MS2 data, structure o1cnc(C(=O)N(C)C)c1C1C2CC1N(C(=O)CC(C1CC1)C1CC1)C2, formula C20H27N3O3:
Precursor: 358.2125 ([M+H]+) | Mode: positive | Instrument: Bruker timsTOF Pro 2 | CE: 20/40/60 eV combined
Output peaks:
Large [over 30%]: 134.0240 [C7H4NO2+],179.0820 [C9H11N2O2+],222.1244 [C11H16N3O2+],358.2131 [C20H28N3O3+] | Medium [5 to 30%]: 104.0497 [C7H6N+],106.0292 [C6H4NO+],110.0241 [C5H4NO2+],155.0822 [C7H11N2O2+],160.0398 [C9H6NO2+],177.0668 [C9H9N2O2+] | Small [up to 5%]: 77.0392 [C6H5+],78.0339 [C5H4N+],92.0504 [C6H6N+],95.0861 [C7H11+],132.0448 [C8H6NO+],137.0966 [C9H13O+],149.0714 [C8H9N2O+],151.0874 [C8H11N2O+],165.1029 [C9H13N2O+],205.0980 [C11H13N2O2+]
